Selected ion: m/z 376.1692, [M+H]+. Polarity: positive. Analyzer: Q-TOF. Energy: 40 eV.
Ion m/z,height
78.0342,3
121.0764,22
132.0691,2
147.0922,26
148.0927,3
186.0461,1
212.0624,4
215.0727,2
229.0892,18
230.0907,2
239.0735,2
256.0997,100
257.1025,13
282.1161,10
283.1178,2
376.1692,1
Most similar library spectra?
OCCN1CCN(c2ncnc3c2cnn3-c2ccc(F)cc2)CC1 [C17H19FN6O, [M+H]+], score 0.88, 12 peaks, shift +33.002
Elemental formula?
C20H18FN7
Inferred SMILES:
Fc1ccc(-n2ncc3c(N4CCN(c5ccccn5)CC4)ncnc32)cc1
Proposed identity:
1-[1-(4-fluorophenyl)-1H-pyrazolo[3,4-d]pyrimidin-4-yl]-4-(pyridin-2-yl)piperazine
